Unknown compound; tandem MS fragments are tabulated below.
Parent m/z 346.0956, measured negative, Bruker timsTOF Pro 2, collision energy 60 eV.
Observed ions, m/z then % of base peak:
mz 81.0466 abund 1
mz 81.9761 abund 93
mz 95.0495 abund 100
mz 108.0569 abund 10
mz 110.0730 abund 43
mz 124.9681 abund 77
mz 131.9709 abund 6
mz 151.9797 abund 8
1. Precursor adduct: [M-H]-
2. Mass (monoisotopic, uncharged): 347.1028
3. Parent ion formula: C13H15F3N5OS-
4. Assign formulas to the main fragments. 151.9797 C4HF3NS-; 108.0569 C5H6N3-; 81.9761 C3NS-
5. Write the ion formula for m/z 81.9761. C3NS-
6. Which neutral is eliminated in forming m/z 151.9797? C9H14N4O
7. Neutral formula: C13H16F3N5OS
8. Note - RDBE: 7
9. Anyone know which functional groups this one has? urea; pyrazole; thiazole; trifluoromethyl
10. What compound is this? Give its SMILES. CCC(NC(=O)Nc1cc(C)nn1C)c1nc(C(F)(F)F)cs1
